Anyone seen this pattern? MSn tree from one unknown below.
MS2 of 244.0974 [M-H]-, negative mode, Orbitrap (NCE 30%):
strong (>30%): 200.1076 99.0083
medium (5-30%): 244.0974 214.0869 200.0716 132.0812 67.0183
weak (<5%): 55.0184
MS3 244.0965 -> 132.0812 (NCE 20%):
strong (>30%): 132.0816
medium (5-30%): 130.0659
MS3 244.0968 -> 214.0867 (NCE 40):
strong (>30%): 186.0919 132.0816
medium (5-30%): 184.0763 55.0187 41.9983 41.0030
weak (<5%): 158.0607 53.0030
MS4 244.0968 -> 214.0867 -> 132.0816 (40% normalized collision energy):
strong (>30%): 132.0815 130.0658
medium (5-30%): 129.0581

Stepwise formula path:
C14H14NO3- -(C5H4O3)-> C9H10N-
C14H14NO3- -(CH2O)-> C13H12NO2- -(C4H2O2)-> C9H10N-
- Composition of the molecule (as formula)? C14H15NO3
- Molecular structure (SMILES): O=C(O)C1CC(=O)N(c2ccc3c(c2)CCC3)C1
